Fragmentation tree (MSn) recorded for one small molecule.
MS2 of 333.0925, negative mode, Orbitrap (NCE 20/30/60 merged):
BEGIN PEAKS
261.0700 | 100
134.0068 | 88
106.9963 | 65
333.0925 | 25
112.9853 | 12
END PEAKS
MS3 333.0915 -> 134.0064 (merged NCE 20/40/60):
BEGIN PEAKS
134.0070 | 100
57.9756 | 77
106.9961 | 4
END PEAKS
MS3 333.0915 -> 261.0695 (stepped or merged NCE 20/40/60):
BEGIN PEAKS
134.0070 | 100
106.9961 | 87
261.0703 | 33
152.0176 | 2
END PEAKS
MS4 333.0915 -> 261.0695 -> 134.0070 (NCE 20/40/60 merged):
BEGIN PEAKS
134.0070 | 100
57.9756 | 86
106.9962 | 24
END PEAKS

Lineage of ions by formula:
C16H17N2O4S- -(C9H13NO4)-> C7H4NS-
C16H17N2O4S- -(C3H4O2)-> C13H13N2O2S- -(C6H9NO2)-> C7H4NS-
ADDUCT	[M-H]-
FORMULA	C16H18N2O4S
NAME	3-[1-(1,3-benzothiazol-4-yl)-N-(oxan-4-yl)formamido]propanoic acid
SMILES	O=C(O)CCN(C(=O)c1cccc2scnc12)C1CCOCC1
